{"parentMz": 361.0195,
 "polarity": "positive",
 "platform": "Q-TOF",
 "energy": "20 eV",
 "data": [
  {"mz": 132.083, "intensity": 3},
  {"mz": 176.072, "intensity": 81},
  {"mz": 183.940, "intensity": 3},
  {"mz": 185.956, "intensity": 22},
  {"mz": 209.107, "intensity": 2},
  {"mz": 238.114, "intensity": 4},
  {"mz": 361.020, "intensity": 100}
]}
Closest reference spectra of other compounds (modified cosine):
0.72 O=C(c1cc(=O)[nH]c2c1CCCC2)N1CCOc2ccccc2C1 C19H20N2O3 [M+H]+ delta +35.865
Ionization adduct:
[M+H]+
Proposed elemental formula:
C16H13BrN2O3
Assigned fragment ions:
185.956 C6H5BrNO+, 183.940 C6H3BrNO+, 176.072 C10H10NO2+
Unsaturation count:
11
Any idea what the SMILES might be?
O=C(O)C1Cc2ccccc2CN1C(=O)c1cncc(Br)c1
Annotated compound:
2-(5-bromopyridine-3-carbonyl)-1,2,3,4-tetrahydroisoquinoline-3-carboxylic acid
